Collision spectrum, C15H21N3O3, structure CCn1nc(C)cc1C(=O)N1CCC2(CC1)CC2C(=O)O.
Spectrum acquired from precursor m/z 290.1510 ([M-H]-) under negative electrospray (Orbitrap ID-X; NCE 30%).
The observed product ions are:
strong (>30%): 81.045 [C4H5N2-] 290.151 [C15H20N3O3-]
medium (5-30%): 246.161 [C14H20N3O-] 136.076 [C8H10NO-] 218.129 [C12H16N3O-] 109.077 [C6H9N2-]
weak (<5%): 68.050 [C4H6N-] 41.998 [CNO-] 134.061 [C8H8NO-]
